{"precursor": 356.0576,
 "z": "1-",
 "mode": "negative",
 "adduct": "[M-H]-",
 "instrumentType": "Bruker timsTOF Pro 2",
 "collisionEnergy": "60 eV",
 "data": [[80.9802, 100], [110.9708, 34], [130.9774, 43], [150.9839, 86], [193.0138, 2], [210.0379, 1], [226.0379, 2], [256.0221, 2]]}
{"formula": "C16H14F3NO3S", "smiles": "CC(CNC(=O)c1cscc1C(F)(F)F)(C(=O)O)c1ccccc1"}
